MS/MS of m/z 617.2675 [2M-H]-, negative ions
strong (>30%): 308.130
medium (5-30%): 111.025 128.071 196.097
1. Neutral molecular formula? C16H20FNO4
2. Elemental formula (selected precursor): C32H39F2N2O8-
3. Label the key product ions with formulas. 308.130 C16H19FNO4-; 196.097 C10H14NO3-; 128.071 C6H10NO2-
4. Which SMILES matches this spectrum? CC1(C(=O)O)CCN(C(=O)CCCOc2ccc(F)cc2)C1
5. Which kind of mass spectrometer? Bruker timsTOF Pro 2
6. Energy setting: stepped 20/40/60 eV
7. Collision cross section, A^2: 243.4
